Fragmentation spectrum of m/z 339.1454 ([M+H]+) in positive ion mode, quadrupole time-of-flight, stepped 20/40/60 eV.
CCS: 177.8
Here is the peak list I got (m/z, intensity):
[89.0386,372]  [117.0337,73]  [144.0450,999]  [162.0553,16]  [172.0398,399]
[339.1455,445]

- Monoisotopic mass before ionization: 338.1379
- Composition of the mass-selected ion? C18H19N4O3+
- Neutral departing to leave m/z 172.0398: C8H13N3O
- Elemental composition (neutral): C18H18N4O3
- RDB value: 12
- Name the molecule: 3-[4-(3-methyl-1,2,4-oxadiazol-5-yl)piperidine-1-carbonyl]-1,2-dihydroisoquinolin-1-one
- Annotation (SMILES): Cc1noc(C2CCN(C(=O)c3cc4ccccc4c(=O)[nH]3)CC2)n1
